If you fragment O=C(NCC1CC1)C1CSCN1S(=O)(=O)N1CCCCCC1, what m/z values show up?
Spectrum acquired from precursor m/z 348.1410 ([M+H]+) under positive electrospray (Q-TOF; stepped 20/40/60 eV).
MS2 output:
>30%:
88.022 / 100.113 / 185.076 / 249.037 / 348.142
5-30%:
98.097 / 104.017 / 162.059 / 167.980 / 169.082 / 194.992 / 221.041 / 249.075
<5%:
85.041 / 86.006 / 222.026
CCS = 178.0
